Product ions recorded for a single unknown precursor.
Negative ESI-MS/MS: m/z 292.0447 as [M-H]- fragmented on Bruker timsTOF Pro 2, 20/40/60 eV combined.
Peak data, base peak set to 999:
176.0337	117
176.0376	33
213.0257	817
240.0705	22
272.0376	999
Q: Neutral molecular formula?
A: C14H12FNO3S
Q: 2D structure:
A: COC(=O)c1ccc(F)c(NC(=O)Cc2cccs2)c1
